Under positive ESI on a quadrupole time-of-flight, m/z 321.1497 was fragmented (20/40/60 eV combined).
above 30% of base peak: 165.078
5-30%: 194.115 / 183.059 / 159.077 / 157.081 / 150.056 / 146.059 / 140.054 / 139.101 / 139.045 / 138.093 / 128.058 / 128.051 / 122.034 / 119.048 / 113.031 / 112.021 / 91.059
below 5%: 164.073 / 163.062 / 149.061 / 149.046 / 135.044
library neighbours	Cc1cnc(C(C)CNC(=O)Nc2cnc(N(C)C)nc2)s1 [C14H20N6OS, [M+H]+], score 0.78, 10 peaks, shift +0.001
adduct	[M+H]+
formula	C14H20N6OS
fragments	183.059 C8H11N2OS+; 165.078 C7H9N4O+; 157.081 C7H13N2S+; 140.054 C7H10NS+; 128.051 C6H10NS+
name	1-[2-(dimethylamino)pyrimidin-5-yl]-3-[2-(4-methyl-1,3-thiazol-2-yl)propyl]urea
smiles	Cc1csc(C(C)CNC(=O)Nc2cnc(N(C)C)nc2)n1
